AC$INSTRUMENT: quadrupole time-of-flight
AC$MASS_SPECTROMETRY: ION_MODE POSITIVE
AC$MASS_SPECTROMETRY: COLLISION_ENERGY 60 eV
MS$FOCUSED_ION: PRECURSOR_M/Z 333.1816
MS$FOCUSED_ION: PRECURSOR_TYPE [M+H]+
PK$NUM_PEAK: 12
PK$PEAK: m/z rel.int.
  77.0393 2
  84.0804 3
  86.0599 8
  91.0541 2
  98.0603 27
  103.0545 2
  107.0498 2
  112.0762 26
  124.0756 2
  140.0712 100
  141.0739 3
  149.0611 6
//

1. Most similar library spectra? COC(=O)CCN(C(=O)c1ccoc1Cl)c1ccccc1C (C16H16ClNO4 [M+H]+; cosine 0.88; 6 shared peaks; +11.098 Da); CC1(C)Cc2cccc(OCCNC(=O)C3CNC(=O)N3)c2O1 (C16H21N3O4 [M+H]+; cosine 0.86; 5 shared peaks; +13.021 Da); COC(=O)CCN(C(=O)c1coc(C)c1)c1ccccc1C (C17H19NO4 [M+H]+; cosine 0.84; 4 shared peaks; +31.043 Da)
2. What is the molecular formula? C18H24N2O4
3. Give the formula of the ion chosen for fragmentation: C18H25N2O4+
4. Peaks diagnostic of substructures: 91.0541 = benzyl/tropylium; 84.0804 = tetrahydropyridinium (piperidine type)
5. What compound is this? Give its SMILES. C1c2cccc(OCCNC(=O)C3CCC(=O)NC3)c2OC1(C)C
